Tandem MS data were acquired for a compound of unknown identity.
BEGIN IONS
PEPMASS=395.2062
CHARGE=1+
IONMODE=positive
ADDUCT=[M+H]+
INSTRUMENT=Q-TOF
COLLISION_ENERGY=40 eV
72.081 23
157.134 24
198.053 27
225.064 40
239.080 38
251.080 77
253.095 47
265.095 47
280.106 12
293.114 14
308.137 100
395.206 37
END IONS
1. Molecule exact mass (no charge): 394.1980
2. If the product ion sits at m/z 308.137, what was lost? C4H9NO
3. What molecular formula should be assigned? C20H25F3N4O
4. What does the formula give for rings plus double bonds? 9
5. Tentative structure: CC(C)NC(=O)CN1CCCN(c2cc(C(F)(F)F)nc3ccccc23)CC1
